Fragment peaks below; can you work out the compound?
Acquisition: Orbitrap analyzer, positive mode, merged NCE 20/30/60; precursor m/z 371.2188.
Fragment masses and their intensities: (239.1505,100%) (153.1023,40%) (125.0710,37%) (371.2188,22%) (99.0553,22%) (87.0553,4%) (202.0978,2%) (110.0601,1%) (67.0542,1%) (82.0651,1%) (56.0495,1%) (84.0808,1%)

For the [M+H]+ case the neutral comes to 371.2188 - 1.0073 = 370.2115 Da.
Elemental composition C19H26N6O2 (-0.5 ppm, RDBE 10), picked from 26 formulas within 5 ppm.
My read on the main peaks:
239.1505 C11H19N4O2+, loss of C8H8N2
153.1023 C8H13N2O+, loss of C11H14N4O
125.0710 C6H9N2O+, loss of C13H18N4O
99.0553 C4H7N2O+, loss of C15H20N4O
87.0553 C3H7N2O+, loss of C16H20N4O
All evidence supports C19H26N6O2 with the connectivity Cc1nc2ccccc2n1CCNC(=O)N1CCC(N2CCNC2=O)CC1.
